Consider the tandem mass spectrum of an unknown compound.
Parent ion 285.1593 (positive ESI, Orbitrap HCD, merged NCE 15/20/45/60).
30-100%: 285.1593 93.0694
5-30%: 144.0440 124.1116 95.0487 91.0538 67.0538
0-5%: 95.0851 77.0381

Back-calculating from [M+H]+, 285.1593 - 1.0073 yields a neutral mass of 284.1520 Da.
Accurate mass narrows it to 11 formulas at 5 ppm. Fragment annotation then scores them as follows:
C12H21ClN6 +1.4 ppm, 94%
C17H20N2O2 -1.6 ppm, 100%
C10H17FN8O +3.8 ppm, 94%
C10H20N8S -4.0 ppm, 88%
The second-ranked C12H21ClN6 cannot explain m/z 95.0487, whereas C17H20N2O2 assigns it as C6H7O+.
Taking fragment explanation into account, C17H20N2O2 ranks highest (-1.6 ppm; RDBE 9).
My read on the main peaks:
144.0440 C9H6NO+, loss of C8H15NO
124.1116 C8H14N+, loss of C9H7NO2
95.0487 C6H7O+, loss of C11H14N2O
93.0694 C7H9+, loss of C10H12N2O2
91.0538 C7H7+, loss of C10H14N2O2
77.0381 C6H5+, loss of C11H16N2O2; phenyl
67.0538 C5H7+, loss of C12H14N2O2
Name: tropisetron; Formula: C17H20N2O2; SMILES: CN1C2CCC1CC(OC(=O)c1c[nH]c3ccccc13)C2
